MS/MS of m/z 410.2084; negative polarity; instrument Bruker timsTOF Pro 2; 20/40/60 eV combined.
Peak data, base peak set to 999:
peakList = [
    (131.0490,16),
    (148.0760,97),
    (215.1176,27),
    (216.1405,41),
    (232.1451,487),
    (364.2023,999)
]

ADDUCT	[M+HCOO]-
PRECURSOR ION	C23H28N3O4-
FORMULA	C22H27N3O2
RDBE	11
GROUPS	amide, benzene ring, pyridine, piperidine
SMILES	Cc1cncc(CNC(=O)C2CCN(C(=O)CCc3ccccc3)CC2)c1
